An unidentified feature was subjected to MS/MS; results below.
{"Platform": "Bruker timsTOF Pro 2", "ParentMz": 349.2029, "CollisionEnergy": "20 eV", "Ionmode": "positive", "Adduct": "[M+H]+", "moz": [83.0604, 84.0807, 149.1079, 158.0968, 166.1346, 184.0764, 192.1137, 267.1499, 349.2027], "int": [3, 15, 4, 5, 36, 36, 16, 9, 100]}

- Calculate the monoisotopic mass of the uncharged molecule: 348.1950
- Best-matching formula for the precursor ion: C21H25N4O+
- Formula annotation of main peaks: 267.1499 C17H19N2O+, 192.1137 C10H14N3O+, 184.0764 C12H10NO+, 166.1346 C9H16N3+, 84.0807 C5H10N+
- State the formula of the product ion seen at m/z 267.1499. C17H19N2O+
- What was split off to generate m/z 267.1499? C4H6N2
- Hallmark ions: 84.0807 = tetrahydropyridinium (piperidine type)
- Neutral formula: C21H24N4O
- Rings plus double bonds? 12
- Can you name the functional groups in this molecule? amide, benzene ring, piperidine, pyrazole
- Known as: 1-(5-benzyl-1H-pyrrole-2-carbonyl)-2-(1-methyl-1H-pyrazol-5-yl)piperidine
- Putative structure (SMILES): c1cc(C2CCCCN2C(=O)c2ccc(Cc3ccccc3)[nH]2)n(C)n1
